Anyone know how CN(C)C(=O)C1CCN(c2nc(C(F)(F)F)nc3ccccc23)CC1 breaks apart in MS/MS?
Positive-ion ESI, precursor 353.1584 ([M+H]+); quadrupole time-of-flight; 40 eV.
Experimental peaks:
94.065;100%, 215.043;83%, 308.101;58%, 280.106;45%, 252.075;43%, 226.059;42%, 353.158;32%, 67.054;24%, 290.090;24%, 140.107;19%, 195.037;13%, 72.044;10%, 112.112;7%, 77.038;6%, 129.045;6%, 206.053;5%, 232.069;5%, 266.090;4%, 214.060;4%, 65.039;4%
Collision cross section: 173.2
